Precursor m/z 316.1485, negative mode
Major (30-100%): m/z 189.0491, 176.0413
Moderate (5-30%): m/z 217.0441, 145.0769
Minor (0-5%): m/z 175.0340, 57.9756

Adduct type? [M-H]-. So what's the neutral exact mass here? 317.1562. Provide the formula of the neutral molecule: C17H23N3OS. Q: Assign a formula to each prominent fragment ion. 217.0441 C11H9N2OS-, 189.0491 C10H9N2S-, 176.0413 C9H8N2S-, 145.0769 C9H9N2-. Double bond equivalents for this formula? 8. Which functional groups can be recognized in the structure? amide, thioether, benzene ring, imidazole. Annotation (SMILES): Cc1cc2nc(SCC(=O)N3CCCCCC3)[nH]c2cc1C. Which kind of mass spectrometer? Orbitrap ID-X. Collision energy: NCE 60.
